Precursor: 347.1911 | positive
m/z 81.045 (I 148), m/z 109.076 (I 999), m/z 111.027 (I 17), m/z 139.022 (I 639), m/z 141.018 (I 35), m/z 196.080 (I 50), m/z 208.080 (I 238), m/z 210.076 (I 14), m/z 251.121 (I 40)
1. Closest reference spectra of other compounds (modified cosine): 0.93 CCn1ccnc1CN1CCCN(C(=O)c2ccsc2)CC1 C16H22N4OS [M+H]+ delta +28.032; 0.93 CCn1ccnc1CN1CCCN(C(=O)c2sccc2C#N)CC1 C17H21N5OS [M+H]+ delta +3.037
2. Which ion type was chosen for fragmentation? [M+H]+
3. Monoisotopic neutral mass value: 346.1827
4. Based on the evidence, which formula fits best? C18H26N4OS
5. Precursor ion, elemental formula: C18H27N4OS+
6. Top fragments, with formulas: 208.080 C11H14NOS+; 196.080 C10H14NOS+; 139.022 C7H7OS+; 109.076 C6H9N2+; 81.045 C4H5N2+
7. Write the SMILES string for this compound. CCc1ccsc1C(=O)N1CCCN(Cc2nccn2CC)CC1
8. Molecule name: 1-[(1-ethyl-1H-imidazol-2-yl)methyl]-4-(3-ethylthiophene-2-carbonyl)-1,4-diazepane
9. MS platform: Bruker timsTOF Pro 2
10. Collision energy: 40 eV
11. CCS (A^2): 181.0
